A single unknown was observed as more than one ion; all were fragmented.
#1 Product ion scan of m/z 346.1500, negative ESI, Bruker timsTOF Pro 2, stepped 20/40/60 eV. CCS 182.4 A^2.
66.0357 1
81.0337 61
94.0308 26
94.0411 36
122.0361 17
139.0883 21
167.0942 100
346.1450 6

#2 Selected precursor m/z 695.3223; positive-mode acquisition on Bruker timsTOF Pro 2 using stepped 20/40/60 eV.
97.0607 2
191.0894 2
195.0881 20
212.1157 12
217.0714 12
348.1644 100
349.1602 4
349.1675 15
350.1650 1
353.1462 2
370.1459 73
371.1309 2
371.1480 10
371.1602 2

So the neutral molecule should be 347.1573 from 346.1500 as [M-H]-, 347.1575 from 695.3223 as [2M+H]+.
Formula	C14H20F3N5O2
Fragments	from the [2M+H]+ precursor, 348.1644 C14H21F3N5O2+; 195.0881 C8H11N4O2+
Smiles	CN(C)C(=O)Cn1ccc(NC(=O)NC(C)(C2CC2)C(F)(F)F)n1
